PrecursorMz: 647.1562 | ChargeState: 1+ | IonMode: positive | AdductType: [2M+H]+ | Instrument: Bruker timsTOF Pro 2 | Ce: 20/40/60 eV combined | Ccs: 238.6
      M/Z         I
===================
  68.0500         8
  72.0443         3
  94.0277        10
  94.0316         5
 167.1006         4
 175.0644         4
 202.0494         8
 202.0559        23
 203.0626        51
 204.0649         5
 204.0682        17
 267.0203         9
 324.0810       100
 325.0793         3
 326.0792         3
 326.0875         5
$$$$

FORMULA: C14H14FN3O3S
PRECURSOR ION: C28H29F2N6O6S2+
SMILES: O=C(Nc1ccc(F)c(S(=O)(=O)NC2CC2)c1)c1ccc[nH]1
NAME: N-[3-(cyclopropylsulfamoyl)-4-fluorophenyl]-1H-pyrrole-2-carboxamide
